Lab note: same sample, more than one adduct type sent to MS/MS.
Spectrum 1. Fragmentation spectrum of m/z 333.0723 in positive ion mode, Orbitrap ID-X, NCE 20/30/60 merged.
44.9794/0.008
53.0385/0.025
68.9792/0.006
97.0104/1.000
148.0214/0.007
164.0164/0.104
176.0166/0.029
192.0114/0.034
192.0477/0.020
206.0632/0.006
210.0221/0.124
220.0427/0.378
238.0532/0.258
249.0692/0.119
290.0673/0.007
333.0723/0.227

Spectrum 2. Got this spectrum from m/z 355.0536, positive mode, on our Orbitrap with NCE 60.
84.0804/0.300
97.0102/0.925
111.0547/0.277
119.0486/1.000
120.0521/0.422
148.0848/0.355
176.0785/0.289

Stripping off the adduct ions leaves 332.0650 from 333.0723 as [M+H]+; 332.0644 from 355.0536 as [M+Na]+.
{"formula": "C16H16N2O2S2", "fragments": "from the [M+H]+ precursor, 249.0692 C12H13N2O2S+; 220.0427 C11H10NO2S+; 192.0114 C9H6NO2S+; 164.0164 C8H6NOS+; 97.0104 C5H5S+", "smiles": "CCn1ccc2sc(C)c(C(=O)NCc3cccs3)c2c1=O", "name": "5-ETHYL-2-METHYL-4-OXO-N-[(THIOPHEN-2-YL)METHYL]-4H,5H-THIENO[3,2-C]PYRIDINE-3-CARBOXAMIDE"}
